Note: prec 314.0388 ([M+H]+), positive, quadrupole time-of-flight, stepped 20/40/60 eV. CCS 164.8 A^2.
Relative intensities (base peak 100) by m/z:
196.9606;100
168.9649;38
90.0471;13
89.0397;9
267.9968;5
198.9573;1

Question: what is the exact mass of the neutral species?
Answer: 313.0314
Question: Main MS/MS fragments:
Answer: 267.9968 C11H11BrNO2+, 196.9606 C8H6BrO+, 168.9649 C7H6Br+, 90.0471 C7H6+, 89.0397 C7H5+
Question: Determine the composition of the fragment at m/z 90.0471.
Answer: C7H6+
Question: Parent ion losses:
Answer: C2H6O (ethanol) to 267.9968
Question: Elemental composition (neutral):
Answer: C13H16BrNO3
Question: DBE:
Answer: 6
Question: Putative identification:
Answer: ethyl 3-[(4-bromo-2-methylphenyl)formamido]propanoate
Question: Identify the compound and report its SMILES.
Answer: CCOC(=O)CCNC(=O)c1ccc(Br)cc1C
